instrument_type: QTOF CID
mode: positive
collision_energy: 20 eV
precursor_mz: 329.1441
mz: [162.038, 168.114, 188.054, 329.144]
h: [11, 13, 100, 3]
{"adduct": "[M+H]+", "candidate_formulas": "C12H24O10 (-0.4 ppm), C17H20N4OS (+3.2 ppm), C14H18F2N4O3 (+6.5 ppm), C14H16N8O2 (-8.5 ppm); 48 CHNOPSFCl formulas within 10 ppm", "formula": "C17H20N4OS", "smiles": "n1c(-c2ccccc2)csc1C(C)NCc1noc(C(C)C)n1"}
